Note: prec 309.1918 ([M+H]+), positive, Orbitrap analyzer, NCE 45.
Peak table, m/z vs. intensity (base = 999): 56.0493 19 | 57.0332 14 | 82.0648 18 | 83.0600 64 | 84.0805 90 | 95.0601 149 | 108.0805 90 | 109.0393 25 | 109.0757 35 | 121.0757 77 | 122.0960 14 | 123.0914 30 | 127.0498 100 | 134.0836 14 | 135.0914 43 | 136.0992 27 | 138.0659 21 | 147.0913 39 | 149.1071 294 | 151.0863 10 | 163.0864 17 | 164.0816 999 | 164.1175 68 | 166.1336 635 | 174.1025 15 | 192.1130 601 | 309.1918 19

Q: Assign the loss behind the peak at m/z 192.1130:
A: C5H11NO2
Q: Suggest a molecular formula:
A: C15H24N4O3
Q: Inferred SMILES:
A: Cn1cncc1C1CCN(C(=O)NCC2COCCO2)CC1
